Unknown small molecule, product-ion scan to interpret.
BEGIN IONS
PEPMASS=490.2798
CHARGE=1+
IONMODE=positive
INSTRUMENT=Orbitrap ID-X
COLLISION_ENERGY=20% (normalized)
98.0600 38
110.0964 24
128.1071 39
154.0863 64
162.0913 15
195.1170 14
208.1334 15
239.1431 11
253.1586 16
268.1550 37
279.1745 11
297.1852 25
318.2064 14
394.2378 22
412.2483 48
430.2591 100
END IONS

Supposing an [M+H-H2O]+ ion, M works out to 490.2798 + 17.0033 = 507.2831 Da.
How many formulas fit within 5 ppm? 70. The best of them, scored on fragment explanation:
C27H41NO8 -0.3 ppm, 95%
C22H38N9O3P -0.9 ppm, 90%
C20H41N7O6S -1.6 ppm, 84%
C21H42N5O7P +1.8 ppm, 84%
Note: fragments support C27H41NO8 best. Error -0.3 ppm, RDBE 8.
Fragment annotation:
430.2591 C25H36NO5+, loss of acetic acid (C2H4O2)
412.2483 C25H34NO4+, loss of C2H6O3
394.2378 C25H32NO3+, loss of C2H8O4
297.1852 C20H25O2+, loss of C7H15NO5
268.1550 C14H22NO4+, loss of C13H18O3
154.0863 C8H12NO2+, loss of C19H28O5
128.1071 C7H14NO+, loss of C20H26O6
110.0964 C7H12N+, loss of C20H28O7
98.0600 C5H8NO+, loss of C22H32O6
Verdict: CC1CC(NC(=O)C=CC(C)OC(C)=O)C(C)OC1CC=C(C)C=CC1OC(C)(O)CC2(CO2)C1O (formula C27H41NO8).
Is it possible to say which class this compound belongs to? Lipids and lipid-like molecules > Fatty Acyls
Name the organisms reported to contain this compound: Burkholderia thailandensis
